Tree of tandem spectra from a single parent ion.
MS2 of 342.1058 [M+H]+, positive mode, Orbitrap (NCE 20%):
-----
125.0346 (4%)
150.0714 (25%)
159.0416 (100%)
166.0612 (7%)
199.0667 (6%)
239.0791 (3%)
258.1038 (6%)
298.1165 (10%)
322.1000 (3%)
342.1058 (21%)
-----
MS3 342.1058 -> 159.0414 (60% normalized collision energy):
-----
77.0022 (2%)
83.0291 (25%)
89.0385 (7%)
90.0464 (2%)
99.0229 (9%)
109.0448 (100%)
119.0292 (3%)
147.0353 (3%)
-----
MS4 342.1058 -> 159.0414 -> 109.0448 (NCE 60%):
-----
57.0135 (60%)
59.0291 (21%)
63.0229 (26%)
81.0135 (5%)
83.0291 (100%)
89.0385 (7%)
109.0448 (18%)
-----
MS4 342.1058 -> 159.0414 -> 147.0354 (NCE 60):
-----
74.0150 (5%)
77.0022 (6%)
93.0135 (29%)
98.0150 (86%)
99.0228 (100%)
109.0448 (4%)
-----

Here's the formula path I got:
C15H15F3N3O3+ -(C7H9N3O3)-> C8H6F3+ -(CF2)-> C7H6F+
Question: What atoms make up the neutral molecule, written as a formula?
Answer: C15H14F3N3O3
Question: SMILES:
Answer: CN(Cc1ccccc1C(F)(F)F)C(=O)Cn1cc(C(=O)O)cn1
